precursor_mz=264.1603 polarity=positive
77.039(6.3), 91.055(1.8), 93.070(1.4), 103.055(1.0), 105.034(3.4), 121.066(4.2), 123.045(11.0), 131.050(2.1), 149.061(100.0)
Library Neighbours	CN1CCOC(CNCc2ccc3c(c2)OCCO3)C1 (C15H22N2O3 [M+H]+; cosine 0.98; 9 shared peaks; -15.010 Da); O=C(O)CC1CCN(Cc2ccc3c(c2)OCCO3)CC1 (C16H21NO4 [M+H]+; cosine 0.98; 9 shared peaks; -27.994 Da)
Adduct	[M+H]+
Candidate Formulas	C15H21NO3 (+3.3 ppm), C13H23F2NS (+4.2 ppm), C13H18FN5 (-6.1 ppm), C8H18FN7O2 (+9.2 ppm); 9 CHNOPSFCl formulas within 10 ppm
Formula	C15H21NO3
Precursor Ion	C15H22NO3+
Fragments	149.061 C9H9O2+; 123.045 C7H7O2+; 77.039 C6H5+
Diagnostic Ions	77.039 = phenyl
Smiles	OC1CCCCC1NCc1ccc2c(c1)OCCO2
Instrument	Bruker timsTOF Pro 2
Collision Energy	stepped 20/40/60 eV
Ccs	164.9
